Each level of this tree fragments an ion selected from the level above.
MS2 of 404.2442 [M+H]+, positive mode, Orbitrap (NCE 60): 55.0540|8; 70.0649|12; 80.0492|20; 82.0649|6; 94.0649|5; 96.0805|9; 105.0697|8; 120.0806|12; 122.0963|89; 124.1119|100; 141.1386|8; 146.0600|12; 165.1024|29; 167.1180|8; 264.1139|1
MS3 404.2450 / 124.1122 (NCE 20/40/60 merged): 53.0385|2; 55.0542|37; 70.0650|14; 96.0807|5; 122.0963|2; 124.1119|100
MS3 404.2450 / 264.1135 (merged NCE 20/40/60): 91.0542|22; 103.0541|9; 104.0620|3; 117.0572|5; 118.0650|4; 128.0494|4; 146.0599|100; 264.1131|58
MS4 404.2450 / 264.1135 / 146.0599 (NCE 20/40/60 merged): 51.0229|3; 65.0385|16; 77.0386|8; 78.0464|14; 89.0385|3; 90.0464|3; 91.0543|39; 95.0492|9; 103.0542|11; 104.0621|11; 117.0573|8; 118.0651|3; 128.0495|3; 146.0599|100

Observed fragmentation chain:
C24H30N5O+, minus C16H16N4O gives C8H14N+
C24H30N5O+, minus C8H16N2 gives C16H14N3O+, minus C7H6N2 gives C9H8NO+
FORMULA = C24H29N5O
SMILES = O=C(NCc1cccc(Cn2cnc3ccccc32)c1)NC1CCN2CCCC2C1
